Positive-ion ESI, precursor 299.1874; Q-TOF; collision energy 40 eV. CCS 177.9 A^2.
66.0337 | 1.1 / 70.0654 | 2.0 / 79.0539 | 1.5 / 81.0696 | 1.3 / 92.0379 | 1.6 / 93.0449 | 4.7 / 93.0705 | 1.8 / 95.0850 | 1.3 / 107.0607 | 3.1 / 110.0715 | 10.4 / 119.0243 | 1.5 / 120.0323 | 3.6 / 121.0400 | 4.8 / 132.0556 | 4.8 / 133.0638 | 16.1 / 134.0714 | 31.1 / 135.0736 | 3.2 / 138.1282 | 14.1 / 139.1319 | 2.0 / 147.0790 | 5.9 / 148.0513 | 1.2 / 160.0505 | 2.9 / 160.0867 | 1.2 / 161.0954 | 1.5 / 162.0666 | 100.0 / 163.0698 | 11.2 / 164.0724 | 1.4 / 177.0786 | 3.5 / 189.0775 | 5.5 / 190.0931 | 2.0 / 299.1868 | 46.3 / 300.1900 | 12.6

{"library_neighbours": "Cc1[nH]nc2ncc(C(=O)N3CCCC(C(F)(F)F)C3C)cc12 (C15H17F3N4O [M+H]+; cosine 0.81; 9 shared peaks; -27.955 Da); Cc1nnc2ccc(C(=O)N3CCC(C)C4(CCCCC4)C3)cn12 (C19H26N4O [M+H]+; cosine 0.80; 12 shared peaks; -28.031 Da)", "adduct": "[M+H]+", "formula": "C17H22N4O", "fragments": "162.0666 C8H8N3O+; 147.0790 C10H11O+; 138.1282 C9H16N+; 134.0714 C7H8N3+; 133.0638 C9H9O+", "rdbe": "9", "smiles": "Cc1nnc2ccc(C(=O)N3CCCC3C3CCCC3)cn12"}
